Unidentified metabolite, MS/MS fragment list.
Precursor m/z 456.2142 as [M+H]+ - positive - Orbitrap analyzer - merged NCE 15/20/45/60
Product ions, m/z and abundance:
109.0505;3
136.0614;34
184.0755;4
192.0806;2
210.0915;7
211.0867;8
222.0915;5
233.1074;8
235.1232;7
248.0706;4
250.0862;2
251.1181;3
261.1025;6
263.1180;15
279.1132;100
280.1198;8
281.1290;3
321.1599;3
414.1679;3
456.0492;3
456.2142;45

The [M+H]+ assignment implies a neutral mass of 456.2142 - 1.0073 = 455.2069 Da.
5 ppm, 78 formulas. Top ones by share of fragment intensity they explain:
C25H25N7O2 -0.1 ppm, 100%
C19H31Cl2N9 -2.2 ppm, 92%
C15H31FN7O6P +2.6 ppm, 94%
C22H26FN7O3 -2.6 ppm, 100%
Equal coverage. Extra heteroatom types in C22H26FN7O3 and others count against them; C25H25N7O2 stands (-0.1 ppm, RDBE 17).
How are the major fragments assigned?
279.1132 C17H15N2O2+, loss of C8H11N5
263.1180 C17H15N2O+, loss of C8H11N5O
261.1025 C17H13N2O+, loss of C8H13N5O
235.1232 C16H15N2+, loss of C9H11N5O2
233.1074 C16H13N2+, loss of C9H13N5O2
210.0915 C14H12NO+, loss of C11H14N6O
136.0614 C5H6N5+, loss of C20H20N2O2
So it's C(C)(C)n1c(C(C)Nc2ncnc(N)c2C#N)cc2cccc(-c3ccc(=O)n(C)c3)c2c1=O, which fits C25H25N7O2.
